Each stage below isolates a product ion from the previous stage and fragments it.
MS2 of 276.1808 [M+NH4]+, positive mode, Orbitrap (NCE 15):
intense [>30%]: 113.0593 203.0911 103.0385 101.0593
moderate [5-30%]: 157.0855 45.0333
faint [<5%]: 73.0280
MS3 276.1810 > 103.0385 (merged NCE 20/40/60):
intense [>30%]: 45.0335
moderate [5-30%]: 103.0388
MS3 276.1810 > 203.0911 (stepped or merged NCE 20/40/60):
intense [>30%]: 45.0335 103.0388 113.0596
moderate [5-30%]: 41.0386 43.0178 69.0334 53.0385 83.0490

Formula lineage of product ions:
C13H26NO5+ -(C9H19NO2)-> C4H7O3+
C13H26NO5+ -(C4H11N)-> C9H15O5+
Provide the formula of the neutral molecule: C13H22O5
Annotation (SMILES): CC(C)(C)OC(=O)COCCOCCOCC#C
Identified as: PROPARGYL-PEG2-CH2CO2TBU
